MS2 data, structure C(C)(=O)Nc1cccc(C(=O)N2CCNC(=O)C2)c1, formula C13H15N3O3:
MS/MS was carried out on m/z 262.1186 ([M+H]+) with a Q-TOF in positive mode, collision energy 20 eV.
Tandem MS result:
120.0448(8) [C7H6NO+], 134.0596(3) [C8H8NO+], 162.0555(66) [C9H8NO2+], 163.0874(16) [C9H11N2O+], 192.1134(11) [C10H14N3O+], 205.0978(81) [C11H13N2O2+], 216.1143(4) [C12H14N3O+], 220.1089(100) [C11H14N3O2+], 234.1242(11) [C12H16N3O2+], 244.1086(13) [C13H14N3O2+], 262.1193(9) [C13H16N3O3+]
